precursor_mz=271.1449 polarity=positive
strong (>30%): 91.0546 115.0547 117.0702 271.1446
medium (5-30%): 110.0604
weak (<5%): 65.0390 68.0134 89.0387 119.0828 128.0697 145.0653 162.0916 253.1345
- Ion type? [M+H]+
- State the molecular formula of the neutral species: C16H18N2O2
- Formula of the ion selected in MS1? C16H19N2O2+
- IHD? 9
- Top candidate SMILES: c1ccc(C2(c3nc(CC4CCCO4)no3)CC2)cc1
- Instrument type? Bruker timsTOF Pro 2
- CE: 20/40/60 eV combined
- CCS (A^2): 159.6
